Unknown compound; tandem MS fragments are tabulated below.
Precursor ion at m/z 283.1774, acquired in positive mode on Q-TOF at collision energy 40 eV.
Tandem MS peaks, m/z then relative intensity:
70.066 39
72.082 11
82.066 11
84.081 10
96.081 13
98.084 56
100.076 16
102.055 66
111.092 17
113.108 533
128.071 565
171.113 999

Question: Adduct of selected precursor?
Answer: [M+H]+
Question: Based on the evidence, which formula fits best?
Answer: C13H22N4O3
Question: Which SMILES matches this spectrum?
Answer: CC(C(=O)N(C)CCC#N)N1CCN(C(=O)CO)CC1
Question: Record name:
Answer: N-(2-cyanoethyl)-2-[4-(2-hydroxyacetyl)piperazin-1-yl]-N-methylpropanamide
